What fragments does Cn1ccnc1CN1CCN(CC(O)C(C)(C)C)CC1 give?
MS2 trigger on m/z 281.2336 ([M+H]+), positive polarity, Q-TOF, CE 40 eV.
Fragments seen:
86.060; 5
95.061; 64
97.076; 9
98.084; 47
100.076; 8
111.092; 6
113.108; 9
124.100; 6
142.123; 6
143.118; 34
156.139; 4
199.181; 100
CCS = 166.8
